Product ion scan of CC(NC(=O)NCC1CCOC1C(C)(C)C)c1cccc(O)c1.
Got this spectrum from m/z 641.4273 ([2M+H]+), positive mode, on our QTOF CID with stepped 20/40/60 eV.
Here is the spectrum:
strong (>30%): 158.1546 321.2177
medium (5-30%): 121.0656 201.1605
weak (<5%): 123.1175 193.0976
CCS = 252.4
